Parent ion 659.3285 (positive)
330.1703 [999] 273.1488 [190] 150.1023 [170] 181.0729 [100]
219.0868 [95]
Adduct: [2M+H]+
Formula: C15H19N7O2
Rdbe: 10
Smiles: CCc1nc2n(n1)CC(Nc1c(C#N)c(=O)n(C)c(=O)n1C)CC2
Instrument: Bruker timsTOF Pro 2
Collision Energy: 60 eV
Ccs: 239.8
